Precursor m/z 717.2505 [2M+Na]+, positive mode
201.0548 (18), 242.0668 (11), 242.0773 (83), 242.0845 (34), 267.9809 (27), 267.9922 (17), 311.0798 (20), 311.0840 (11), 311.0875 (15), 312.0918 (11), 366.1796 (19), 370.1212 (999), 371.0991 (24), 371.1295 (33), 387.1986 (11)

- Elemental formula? C17H21N3O3S
- Precursor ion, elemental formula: C34H42N6NaO6S2+
- Anyone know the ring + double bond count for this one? 9
- What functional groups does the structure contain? amide, methoxy, benzene ring, thiazole
- Identify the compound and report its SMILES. COc1ccc(C(CC(=O)Nc2nc(C)c(C)s2)NC(C)=O)cc1
- Instrument: Bruker timsTOF Pro 2
- Which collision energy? stepped 20/40/60 eV
- Collision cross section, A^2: 270.4
